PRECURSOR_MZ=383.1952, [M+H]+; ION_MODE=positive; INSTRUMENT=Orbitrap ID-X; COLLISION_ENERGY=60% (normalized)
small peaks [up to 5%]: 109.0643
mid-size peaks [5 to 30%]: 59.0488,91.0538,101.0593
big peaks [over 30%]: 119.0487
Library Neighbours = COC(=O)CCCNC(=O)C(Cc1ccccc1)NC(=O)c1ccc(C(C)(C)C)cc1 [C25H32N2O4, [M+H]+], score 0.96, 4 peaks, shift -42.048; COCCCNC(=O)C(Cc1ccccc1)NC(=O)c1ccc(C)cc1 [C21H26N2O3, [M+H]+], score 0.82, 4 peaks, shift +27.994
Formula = C22H26N2O4
Precursor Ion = C22H27N2O4+
Fragments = 119.0487 C8H7O+; 101.0593 C5H9O2+; 59.0488 C3H7O+
Diagnostic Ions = 91.0538 = benzyl/tropylium
Groups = ester, amide, methoxy, benzene ring
Smiles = COC(=O)CCCNC(=O)C(Cc1ccccc1)NC(=O)c1ccc(C)cc1
